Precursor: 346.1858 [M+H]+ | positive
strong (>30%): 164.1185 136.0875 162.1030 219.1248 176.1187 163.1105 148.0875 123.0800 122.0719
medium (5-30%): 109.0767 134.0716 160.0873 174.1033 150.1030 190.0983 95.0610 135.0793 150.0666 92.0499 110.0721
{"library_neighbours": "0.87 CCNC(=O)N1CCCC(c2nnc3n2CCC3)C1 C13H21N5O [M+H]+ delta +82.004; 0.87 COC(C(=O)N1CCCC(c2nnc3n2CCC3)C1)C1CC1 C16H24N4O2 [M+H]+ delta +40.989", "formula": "C15H22F3N5O", "precursor_ion": "C15H23F3N5O+", "smiles": "CCC(NC(=O)N1CCCC(c2nnc3n2CCC3)C1)C(F)(F)F", "instrument": "Bruker timsTOF Pro 2", "collision_energy": "60 eV", "ccs": "178.0"}
